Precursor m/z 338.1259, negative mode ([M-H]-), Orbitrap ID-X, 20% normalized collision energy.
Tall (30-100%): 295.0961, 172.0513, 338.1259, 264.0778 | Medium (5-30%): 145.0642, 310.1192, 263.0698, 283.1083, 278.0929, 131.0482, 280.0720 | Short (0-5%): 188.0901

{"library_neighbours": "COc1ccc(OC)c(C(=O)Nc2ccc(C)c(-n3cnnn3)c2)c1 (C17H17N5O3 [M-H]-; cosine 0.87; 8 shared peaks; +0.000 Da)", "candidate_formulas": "C17H17N5O3 (+0.1 ppm), C15H19F2N5S (+0.7 ppm), C14H26FNO3S2 (-1.9 ppm); 24 CHNOPSFCl formulas within 5 ppm", "formula": "C17H17N5O3", "rdbe": "12", "smiles": "O(C)c1cccc(C(=O)Nc2ccc(C)c(-n3cnnn3)c2)c1OC"}
